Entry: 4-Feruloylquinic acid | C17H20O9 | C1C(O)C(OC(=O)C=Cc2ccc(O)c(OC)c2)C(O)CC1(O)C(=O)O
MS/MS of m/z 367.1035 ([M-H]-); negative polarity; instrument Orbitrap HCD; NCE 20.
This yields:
strong (>30%): 173.0446
medium (5-30%): 193.0496 367.1024
weak (<5%): 155.0341
